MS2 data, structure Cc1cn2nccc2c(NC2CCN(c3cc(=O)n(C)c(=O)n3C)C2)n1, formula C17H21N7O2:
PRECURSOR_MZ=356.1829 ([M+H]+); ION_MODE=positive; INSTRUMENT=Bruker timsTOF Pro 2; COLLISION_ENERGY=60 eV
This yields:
82.030	3
94.066	4
106.054	3
119.061	12
146.072	47	C8H8N3+
149.082	2	C7H9N4+
160.088	2	C9H10N3+
172.084	4
173.083	100	C9H9N4+
199.098	2	C11H11N4+
201.115	3	C11H13N4+
244.120	5
CCS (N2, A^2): 184.4
